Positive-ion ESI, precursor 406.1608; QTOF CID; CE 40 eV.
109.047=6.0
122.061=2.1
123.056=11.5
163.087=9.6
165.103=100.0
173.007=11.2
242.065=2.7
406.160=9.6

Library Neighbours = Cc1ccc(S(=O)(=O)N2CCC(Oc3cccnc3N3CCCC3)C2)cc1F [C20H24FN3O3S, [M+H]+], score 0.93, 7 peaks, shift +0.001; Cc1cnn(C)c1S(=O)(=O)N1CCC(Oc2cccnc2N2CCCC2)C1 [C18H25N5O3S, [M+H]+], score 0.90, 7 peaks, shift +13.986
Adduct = [M+H]+
Candidate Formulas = C20H24FN3O3S (+3.2 ppm), C12H28FN5O5S2 (+4.8 ppm), C15H33FNO4PS2 (-9.2 ppm), C22H25F2NO2S (-9.6 ppm); 133 CHNOPSFCl formulas within 10 ppm
Formula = C20H24FN3O3S
Fragments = 173.007 C7H6FO2S+, 163.087 C9H11N2O+
Groups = sulfonamide, benzene ring, pyridine, pyrrolidine, aryl fluoride
Smiles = Cc1ccc(F)c(S(=O)(=O)N2CCC(Oc3cccnc3N3CCCC3)C2)c1
